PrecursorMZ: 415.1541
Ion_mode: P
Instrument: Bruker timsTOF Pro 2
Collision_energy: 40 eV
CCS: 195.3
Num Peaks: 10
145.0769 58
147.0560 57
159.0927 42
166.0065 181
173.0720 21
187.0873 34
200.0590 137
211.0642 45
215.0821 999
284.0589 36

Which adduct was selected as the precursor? [M+H]+. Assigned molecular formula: C21H23ClN4O3. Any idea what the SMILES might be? c12ccccc1NC(=O)CC(C)N2C(=O)CNc1cc(Cl)ccc1C(=O)NCC.
